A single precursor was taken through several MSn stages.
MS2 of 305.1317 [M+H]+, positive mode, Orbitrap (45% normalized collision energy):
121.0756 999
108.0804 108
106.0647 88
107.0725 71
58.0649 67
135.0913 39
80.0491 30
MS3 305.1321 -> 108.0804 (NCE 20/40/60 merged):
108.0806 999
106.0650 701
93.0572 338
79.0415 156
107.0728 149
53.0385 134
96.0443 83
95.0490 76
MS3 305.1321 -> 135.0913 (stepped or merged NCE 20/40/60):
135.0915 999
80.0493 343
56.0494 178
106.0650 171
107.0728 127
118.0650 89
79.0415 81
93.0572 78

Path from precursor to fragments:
C16H21N2O2S+ -(C9H11NO2S)-> C7H10N+
C16H21N2O2S+ -(C8H10O2S)-> C8H11N2+
{"formula": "C16H20N2O2S", "smiles": "c1ccncc1C(C)N(C)S(=O)(=O)c1cc(C)ccc1C"}
